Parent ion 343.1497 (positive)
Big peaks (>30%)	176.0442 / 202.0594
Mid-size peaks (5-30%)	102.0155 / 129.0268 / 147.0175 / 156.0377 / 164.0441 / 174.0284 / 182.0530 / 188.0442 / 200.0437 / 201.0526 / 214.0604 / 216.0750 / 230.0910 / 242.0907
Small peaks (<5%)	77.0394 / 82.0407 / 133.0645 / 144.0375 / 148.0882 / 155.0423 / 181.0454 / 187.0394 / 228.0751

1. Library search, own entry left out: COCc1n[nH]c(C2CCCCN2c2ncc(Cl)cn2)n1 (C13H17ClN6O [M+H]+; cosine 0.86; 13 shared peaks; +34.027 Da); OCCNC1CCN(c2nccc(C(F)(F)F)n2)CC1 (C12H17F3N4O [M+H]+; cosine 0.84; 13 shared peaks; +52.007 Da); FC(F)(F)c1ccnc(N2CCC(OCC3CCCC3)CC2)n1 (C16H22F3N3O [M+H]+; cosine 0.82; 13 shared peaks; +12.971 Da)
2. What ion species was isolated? [M+H]+
3. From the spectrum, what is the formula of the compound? C14H17F3N6O
4. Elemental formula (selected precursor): C14H18F3N6O+
5. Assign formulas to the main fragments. 230.0910 C10H11F3N3+; 202.0594 C8H7F3N3+; 176.0442 C6H5F3N3+; 174.0284 C6H3F3N3+; 147.0175 C5H2F3N2+
6. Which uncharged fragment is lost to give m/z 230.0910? C4H7N3O
7. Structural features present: methoxy, piperidine, pyrimidine, trifluoromethyl
8. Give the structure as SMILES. COCc1n[nH]c(C2CCCCN2c2nccc(C(F)(F)F)n2)n1
9. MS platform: Bruker timsTOF Pro 2
10. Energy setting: 60 eV
11. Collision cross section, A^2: 172.9
